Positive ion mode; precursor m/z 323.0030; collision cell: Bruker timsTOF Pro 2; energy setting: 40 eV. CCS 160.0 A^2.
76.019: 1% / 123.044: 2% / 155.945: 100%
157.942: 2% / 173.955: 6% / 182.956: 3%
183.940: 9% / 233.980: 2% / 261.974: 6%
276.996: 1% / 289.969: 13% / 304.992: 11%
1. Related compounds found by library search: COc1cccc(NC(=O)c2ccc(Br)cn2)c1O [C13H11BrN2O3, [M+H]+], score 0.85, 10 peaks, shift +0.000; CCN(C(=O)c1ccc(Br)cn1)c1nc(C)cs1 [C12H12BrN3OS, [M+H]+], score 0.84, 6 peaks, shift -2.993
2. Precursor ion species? [M+H]+
3. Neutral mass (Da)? 321.9953
4. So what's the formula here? C13H11BrN2O3
5. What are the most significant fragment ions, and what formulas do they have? 304.992 C13H10BrN2O2+, 289.969 C12H7BrN2O2+, 261.974 C11H7BrN2O+, 183.940 C6H3BrNO+, 155.945 C5H3BrN+
6. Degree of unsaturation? 9
7. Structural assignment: COc1ccc(O)c(NC(=O)c2ncccc2Br)c1
